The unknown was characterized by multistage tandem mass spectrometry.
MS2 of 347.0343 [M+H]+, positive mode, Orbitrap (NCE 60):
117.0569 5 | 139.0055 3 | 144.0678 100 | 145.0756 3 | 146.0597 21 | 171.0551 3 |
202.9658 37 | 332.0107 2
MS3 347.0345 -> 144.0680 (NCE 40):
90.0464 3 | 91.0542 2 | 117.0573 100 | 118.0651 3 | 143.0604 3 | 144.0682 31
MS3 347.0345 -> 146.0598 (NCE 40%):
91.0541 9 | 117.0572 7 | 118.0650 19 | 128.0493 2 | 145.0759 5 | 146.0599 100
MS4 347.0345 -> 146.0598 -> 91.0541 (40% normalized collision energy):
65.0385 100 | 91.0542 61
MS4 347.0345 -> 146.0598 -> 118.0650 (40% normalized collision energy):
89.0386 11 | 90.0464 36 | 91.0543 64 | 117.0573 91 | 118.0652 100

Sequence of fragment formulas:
C17H13Cl2N2O2+ -(C8H5Cl2O2)-> C9H8N2+
formula	C17H12Cl2N2O2
smiles	c12cccnc1cccc2NC(=O)c1cc(Cl)c(OC)c(Cl)c1
